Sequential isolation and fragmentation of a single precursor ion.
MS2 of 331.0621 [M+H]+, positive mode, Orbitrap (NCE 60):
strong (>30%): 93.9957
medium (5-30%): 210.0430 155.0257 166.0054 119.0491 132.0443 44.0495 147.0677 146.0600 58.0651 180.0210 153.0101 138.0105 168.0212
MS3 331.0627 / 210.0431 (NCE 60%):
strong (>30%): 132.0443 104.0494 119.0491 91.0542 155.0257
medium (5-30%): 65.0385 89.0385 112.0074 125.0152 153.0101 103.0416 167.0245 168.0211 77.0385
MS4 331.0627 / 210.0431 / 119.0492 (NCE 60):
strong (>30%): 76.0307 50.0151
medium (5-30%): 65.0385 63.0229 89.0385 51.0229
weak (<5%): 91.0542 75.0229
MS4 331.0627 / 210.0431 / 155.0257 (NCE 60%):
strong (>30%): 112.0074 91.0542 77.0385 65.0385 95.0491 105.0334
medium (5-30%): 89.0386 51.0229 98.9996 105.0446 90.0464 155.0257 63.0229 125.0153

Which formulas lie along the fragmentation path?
C12H16ClN4O3S+, minus C3H7NO2S gives C9H9ClN3O+, minus CHN3 gives C8H8ClO+
{"formula": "C12H15ClN4O3S", "smiles": "CNS(=O)(=O)CCn1cc(-c2ccc(OC)cc2Cl)nn1"}
